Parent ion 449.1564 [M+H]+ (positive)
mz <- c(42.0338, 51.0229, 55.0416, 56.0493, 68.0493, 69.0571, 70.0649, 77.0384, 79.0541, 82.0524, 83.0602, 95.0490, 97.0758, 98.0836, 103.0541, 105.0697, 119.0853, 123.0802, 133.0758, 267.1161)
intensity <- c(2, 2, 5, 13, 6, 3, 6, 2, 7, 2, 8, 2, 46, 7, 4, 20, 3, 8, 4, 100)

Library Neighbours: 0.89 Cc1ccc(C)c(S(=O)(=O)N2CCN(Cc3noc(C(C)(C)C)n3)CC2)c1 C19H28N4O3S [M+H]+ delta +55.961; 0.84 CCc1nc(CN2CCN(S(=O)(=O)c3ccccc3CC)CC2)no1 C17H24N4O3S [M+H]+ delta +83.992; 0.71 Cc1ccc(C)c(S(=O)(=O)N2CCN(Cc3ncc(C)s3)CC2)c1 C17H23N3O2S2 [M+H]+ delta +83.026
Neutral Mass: 448.1493
Formula: C20H22F2N6O2S
Fragments: 267.1161 C13H19N2O2S+, 105.0697 C8H9+, 98.0836 C5H10N2+, 97.0758 C5H9N2+, 83.0602 C4H7N2+, 70.0649 C4H8N+, 68.0493 C4H6N+, 56.0493 C3H6N+
Smiles: Cc1ccc(S(=O)(=O)N2CCN(Cc3nnnn3-c3ccc(F)c(F)c3)CC2)c(C)c1
Instrument: Orbitrap ID-X, MSn scans merged into one pseudo-MS2
Collision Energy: merged NCE 15/20/40/60
